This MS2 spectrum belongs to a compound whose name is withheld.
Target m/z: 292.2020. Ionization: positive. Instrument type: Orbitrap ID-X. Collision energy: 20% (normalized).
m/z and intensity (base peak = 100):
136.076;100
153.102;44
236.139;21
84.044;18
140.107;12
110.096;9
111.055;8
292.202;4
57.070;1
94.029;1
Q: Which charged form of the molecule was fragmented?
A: [M+H]+
Q: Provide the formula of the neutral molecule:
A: C16H25N3O2
Q: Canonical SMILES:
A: CC(C)n1cccc1C(=O)NC1CC(=O)N(C(C)(C)C)C1
